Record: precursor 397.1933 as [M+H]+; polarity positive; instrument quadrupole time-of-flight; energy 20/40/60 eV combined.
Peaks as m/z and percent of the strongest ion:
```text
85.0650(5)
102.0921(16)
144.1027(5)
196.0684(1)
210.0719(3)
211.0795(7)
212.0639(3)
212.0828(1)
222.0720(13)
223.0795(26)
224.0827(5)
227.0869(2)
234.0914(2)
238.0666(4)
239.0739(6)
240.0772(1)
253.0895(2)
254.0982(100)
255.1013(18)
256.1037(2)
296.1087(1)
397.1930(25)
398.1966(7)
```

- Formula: C23H25FN2O3
- Deduced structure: COc1ccc(-c2[nH]c3ccc(F)cc3c2CCC(=O)NCC2CCCO2)cc1
- So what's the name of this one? 3-[5-fluoro-2-(4-methoxyphenyl)-1H-indol-3-yl]-N-[(oxolan-2-yl)methyl]propanamide
